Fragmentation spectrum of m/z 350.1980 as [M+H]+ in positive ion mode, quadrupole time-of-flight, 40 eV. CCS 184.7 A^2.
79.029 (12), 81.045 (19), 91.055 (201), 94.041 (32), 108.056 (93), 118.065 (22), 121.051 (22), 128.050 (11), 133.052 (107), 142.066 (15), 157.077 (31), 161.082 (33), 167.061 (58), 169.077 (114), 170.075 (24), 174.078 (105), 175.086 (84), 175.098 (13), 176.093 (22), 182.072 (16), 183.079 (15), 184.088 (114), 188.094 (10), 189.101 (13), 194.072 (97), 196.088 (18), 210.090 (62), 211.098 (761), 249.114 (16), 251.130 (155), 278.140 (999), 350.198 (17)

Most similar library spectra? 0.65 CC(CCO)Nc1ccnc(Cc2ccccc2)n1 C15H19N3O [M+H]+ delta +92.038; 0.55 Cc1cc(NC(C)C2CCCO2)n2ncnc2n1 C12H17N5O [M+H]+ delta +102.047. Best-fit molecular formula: C20H23N5O. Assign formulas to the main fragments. 278.140 C16H16N5+, 211.098 C12H11N4+, 91.055 C7H7+. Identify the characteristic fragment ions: 91.055 = benzyl/tropylium. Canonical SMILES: CC1(C)COC(c2ccccc2)CN1c1nccn2c(C3CC3)nnc12.
